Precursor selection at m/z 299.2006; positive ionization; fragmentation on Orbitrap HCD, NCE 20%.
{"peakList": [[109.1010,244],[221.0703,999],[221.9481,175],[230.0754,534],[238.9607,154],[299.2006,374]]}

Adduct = [M+H-2H2O]+
Formula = C20H30O4
Class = Lipids and lipid-like molecules > Prenol lipids
Name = Deoxyandrographolide
Smiles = C1CC2(C)C(CCC3=CCOC3=O)=C(C)CCC2C(C)(CO)C1O
